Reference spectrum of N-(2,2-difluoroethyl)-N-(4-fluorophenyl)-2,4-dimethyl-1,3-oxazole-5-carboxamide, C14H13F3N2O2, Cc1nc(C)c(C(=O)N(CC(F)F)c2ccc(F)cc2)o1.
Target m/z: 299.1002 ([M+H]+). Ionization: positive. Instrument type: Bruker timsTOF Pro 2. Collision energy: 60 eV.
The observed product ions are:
>30%	95.030, 122.041, 124.056, 127.036, 135.048, 146.042, 147.048, 148.056
Ion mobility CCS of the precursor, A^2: 164.0
